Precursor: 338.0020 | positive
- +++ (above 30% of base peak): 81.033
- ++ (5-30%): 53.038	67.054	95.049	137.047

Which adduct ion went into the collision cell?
[M+H]+
What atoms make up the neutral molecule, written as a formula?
C14H12BrNO4
2D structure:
c1coc(CCC(=O)Nc2cc(Br)cc(C(=O)O)c2)c1
Which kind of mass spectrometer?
Orbitrap ID-X
Collision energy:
60% (normalized)
